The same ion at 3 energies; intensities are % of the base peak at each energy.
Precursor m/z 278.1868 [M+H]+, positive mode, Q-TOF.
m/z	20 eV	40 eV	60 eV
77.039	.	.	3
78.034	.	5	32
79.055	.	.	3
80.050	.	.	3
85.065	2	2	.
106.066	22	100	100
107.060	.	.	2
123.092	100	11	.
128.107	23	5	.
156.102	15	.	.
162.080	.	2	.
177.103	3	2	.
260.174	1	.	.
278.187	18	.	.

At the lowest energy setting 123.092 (C7H11N2+) is the base peak; at the highest, 106.066 (C7H8N+) is.
- For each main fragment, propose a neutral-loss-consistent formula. 156.102 C8H14NO2+; 128.107 C7H14NO+; 123.092 C7H11N2+; 106.066 C7H8N+; 78.034 C5H4N+
- Which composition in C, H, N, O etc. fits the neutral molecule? C15H23N3O2
- Structure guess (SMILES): CC(NC(=O)C(C)(C)C)C(=O)NC(C)c1ccccn1
